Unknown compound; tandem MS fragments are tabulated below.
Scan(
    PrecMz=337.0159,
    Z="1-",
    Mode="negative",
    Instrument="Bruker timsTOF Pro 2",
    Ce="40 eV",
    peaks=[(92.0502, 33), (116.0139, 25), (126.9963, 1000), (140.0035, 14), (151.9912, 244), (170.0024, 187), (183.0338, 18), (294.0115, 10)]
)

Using [M-H]-, the arithmetic 337.0159 + 1.0073 gives 338.0232 Da for M.
135 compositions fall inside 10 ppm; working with C15H12Cl2N2O3 (+2.0 ppm; RDBE 10).
Fragment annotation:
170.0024 C7H5ClNO2-, loss of C8H6ClNO
151.9912 C7H3ClNO-, loss of C8H8ClNO2
126.9963 C6H4ClO-, loss of C9H7ClN2O2
Substructure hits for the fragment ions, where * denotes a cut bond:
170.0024 *NC(=O)c1c(Cl)cccc1O*
151.9912 *NC(=O)c1c(*)cccc1Cl
126.9963 *Oc1ccccc1Cl
This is 2-{[2-chloro-6-(2-chlorophenoxy)phenyl]formamido}acetamide (C15H12Cl2N2O3): c1(Cl)cccc(Oc2ccccc2Cl)c1C(=O)NCC(N)=O
Remember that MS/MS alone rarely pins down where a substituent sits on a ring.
